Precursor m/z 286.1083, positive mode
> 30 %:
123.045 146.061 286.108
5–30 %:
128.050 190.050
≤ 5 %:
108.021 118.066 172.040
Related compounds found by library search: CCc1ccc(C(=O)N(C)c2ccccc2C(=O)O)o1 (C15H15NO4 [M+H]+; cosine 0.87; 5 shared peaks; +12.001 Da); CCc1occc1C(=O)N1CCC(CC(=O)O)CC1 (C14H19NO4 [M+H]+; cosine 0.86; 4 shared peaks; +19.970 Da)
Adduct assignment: [M+H]+
Which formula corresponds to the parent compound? C16H15NO4
Which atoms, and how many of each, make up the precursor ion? C16H16NO4+
What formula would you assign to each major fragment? 146.061 C9H8NO+, 128.050 C9H6N+, 123.045 C7H7O2+
Anyone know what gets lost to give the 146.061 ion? C7H8O3
Structural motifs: carboxylic acid; amide; benzene ring; furan
Compound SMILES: CCc1ccc(C(=O)N2CCc3cc(C(=O)O)ccc32)o1
Which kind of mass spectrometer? Bruker timsTOF Pro 2
Collision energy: 20/40/60 eV combined
CCS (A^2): 167.6
